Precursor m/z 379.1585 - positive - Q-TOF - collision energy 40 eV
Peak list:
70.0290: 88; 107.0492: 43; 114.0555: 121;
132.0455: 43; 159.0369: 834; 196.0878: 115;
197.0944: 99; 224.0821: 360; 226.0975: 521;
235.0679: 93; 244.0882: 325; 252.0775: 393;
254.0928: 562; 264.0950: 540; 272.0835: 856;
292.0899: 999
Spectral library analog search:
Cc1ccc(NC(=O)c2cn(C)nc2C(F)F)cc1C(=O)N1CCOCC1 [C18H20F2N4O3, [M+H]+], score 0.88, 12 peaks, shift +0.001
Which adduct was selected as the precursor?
[M+H]+
Exact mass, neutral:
378.1503
Possible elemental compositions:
C18H20F2N4O3 (+2.3 ppm), C17H28ClFN2O2S (-8.4 ppm), C11H28Cl2N6O4 (-9.7 ppm); 108 CHNOPSFCl formulas within 10 ppm
Which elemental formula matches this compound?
C18H20F2N4O3
Parent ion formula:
C18H21F2N4O3+
Note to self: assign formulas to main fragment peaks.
292.0899 C14H12F2N3O2+, 272.0835 C14H11FN3O2+, 159.0369 C6H5F2N2O+
Predicted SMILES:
c1c(NC(=O)c2cnn(C)c2C(F)F)ccc(C)c1C(=O)N1CCOCC1
